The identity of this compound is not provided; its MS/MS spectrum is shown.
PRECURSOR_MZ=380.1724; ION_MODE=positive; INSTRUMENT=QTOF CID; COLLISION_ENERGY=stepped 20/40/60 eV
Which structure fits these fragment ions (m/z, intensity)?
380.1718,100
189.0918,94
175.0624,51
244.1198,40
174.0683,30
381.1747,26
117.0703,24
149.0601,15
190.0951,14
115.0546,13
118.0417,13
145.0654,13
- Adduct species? [M+H]+
- From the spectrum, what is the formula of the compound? C20H21N5O3
- So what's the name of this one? 2-(2,3-dihydro-1,4-benzodioxin-6-yl)-1-{5,7-dimethyl-[1,2,4]triazolo[1,5-a]pyrimidine-2-carbonyl}pyrrolidine
- Elucidated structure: Cc1cc(C)n2nc(C(=O)N3CCCC3c3ccc4c(c3)OCCO4)nc2n1
